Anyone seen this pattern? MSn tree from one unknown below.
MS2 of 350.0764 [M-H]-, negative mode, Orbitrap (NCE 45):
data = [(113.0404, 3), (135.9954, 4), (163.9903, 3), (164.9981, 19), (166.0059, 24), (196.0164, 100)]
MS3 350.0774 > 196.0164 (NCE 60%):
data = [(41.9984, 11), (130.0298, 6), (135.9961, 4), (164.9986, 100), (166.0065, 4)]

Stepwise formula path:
C15H16ClF3NO3- -(C6H9F3O)-> C9H7ClNO2-
{"formula": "C15H17ClF3NO3", "smiles": "COCc1cc(Cl)ccc1NC(=O)C1(C(F)(F)F)CCOCC1"}
